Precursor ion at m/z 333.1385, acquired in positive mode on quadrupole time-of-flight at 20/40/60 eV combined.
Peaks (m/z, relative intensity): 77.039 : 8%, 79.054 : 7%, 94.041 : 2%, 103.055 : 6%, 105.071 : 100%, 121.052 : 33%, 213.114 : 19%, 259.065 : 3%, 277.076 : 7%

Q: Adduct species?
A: [M+H]+
Q: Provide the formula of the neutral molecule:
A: C16H20N4O2S
Q: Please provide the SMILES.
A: Cc1cccc(CS(=O)(=O)Nc2nn(C(C)(C)C)cc2C#N)c1
